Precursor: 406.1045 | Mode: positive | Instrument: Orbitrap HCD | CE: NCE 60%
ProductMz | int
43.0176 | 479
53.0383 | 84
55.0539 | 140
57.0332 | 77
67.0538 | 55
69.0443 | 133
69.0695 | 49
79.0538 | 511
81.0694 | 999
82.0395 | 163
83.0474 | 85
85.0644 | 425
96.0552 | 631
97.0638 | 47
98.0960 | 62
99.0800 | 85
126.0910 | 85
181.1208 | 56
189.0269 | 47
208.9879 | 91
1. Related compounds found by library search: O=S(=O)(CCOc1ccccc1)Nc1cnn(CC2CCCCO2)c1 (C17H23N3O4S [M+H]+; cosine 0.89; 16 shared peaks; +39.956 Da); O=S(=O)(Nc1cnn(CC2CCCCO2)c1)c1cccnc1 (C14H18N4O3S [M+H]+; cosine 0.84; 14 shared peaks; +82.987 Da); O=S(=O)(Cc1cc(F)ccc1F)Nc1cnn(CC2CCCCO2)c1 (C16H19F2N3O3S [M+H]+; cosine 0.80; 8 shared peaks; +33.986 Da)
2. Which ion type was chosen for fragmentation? [M+H]+
3. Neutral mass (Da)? 405.0970
4. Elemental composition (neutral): C16H18F3N3O4S
5. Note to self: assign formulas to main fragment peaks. 96.0552 C4H6N3+, 81.0694 C6H9+, 79.0538 C6H7+
6. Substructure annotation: sulfonamide, benzene ring, pyrazole, trifluoromethyl
7. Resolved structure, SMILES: O=S(=O)(Nc1cnn(CC2CCCCO2)c1)c1ccc(OC(F)(F)F)cc1
